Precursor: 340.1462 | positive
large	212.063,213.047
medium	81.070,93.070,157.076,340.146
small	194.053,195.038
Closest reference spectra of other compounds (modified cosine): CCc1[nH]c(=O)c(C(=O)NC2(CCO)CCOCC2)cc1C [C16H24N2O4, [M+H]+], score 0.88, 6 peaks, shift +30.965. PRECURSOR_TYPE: [M+H]+. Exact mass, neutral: 339.1394. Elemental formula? C16H19F2N3O3. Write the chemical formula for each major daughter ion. 212.063 C9H8F2N3O+; 93.070 C7H9+; 81.070 C6H9+. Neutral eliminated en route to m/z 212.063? C7H12O2. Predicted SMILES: O=C(NC1(CCO)CCOCC1)c1cccc2[nH]c(C(F)F)nc12. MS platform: Orbitrap ID-X. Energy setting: 30% (normalized).
